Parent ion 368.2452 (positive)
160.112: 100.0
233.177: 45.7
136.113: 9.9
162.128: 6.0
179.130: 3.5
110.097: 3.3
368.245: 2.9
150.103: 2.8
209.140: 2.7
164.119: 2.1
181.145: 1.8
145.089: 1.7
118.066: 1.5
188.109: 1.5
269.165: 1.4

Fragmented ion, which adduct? [M+H]+
Formula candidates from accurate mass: C13H31ClFN9 (+1.2 ppm), C21H29N5O (+1.9 ppm), C13H33N7O3S (+3.7 ppm), C16H35FN3O3P (-5.7 ppm); 23 CHNOPSFCl formulas within 10 ppm
Candidate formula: C21H29N5O
Can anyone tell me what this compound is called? 4-(5-ethyl-1H-1,2,4-triazol-3-yl)-1'-(4-methylphenyl)-[1,3'-bipiperidin]-2'-one
Propose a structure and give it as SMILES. CCc1nc(C2CCN(C3CCCN(c4ccc(C)cc4)C3=O)CC2)n[nH]1
MS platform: Bruker timsTOF Pro 2
CE: 40 eV
CCS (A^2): 192.8
